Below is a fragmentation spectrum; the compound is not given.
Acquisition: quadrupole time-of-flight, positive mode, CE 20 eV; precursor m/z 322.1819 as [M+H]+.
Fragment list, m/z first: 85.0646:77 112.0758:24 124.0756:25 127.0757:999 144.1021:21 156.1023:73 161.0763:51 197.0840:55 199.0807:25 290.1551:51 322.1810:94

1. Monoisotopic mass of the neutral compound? 321.1740
2. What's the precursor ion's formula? C18H25FNO3+
3. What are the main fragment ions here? 290.1551 C17H21FNO2+, 197.0840 C13H11NO+, 161.0763 C11H10F+, 156.1023 C8H14NO2+, 127.0757 C7H11O2+, 85.0646 C5H9O+
4. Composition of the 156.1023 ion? C8H14NO2+
5. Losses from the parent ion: CH4O (methanol) to 290.1551
6. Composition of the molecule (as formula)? C18H24FNO3
7. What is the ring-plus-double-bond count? 7
8. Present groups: amide; methoxy; benzene ring; aryl fluoride
9. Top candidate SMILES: COCCC1(C(=O)NCC2CCOC2c2ccc(F)cc2)CC1
